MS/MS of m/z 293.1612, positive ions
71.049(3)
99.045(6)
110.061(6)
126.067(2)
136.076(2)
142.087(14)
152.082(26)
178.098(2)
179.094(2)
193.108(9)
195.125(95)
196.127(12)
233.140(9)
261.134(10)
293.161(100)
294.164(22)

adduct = [M+H]+
candidate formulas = C14H20N4O3 (+1.3 ppm), C11H21FN4O4 (-2.6 ppm), C14H28O2S2 (+2.9 ppm), C9H21ClN8O (+4.2 ppm), C12H25N2O4P (-4.3 ppm); 14 CHNOPSFCl formulas within 10 ppm
formula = C14H20N4O3
fragments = 261.134 C13H17N4O2+, 233.140 C12H17N4O+, 195.125 C9H15N4O+, 193.108 C9H13N4O+, 152.082 C7H10N3O+, 142.087 C7H12NO2+, 110.061 C6H8NO+, 99.045 C5H7O2+
neutral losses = CH4O (methanol) to 261.134
smiles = N1(C(=O)C2CC2OC)CCN(c2nccn(C)c2=O)CC1
instrument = Bruker timsTOF Pro 2
collision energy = 20 eV
ccs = 168.5
